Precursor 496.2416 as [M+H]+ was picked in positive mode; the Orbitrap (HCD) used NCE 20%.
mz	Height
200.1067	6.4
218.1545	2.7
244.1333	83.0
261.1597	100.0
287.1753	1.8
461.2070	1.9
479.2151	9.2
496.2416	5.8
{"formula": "C25H32F3N3O4", "name": "Silodosin", "smiles": "O(CC(F)(F)F)c1ccccc1OCCNC(C)Cc1cc2c(c(C(N)=O)c1)N(CCCO)CC2"}
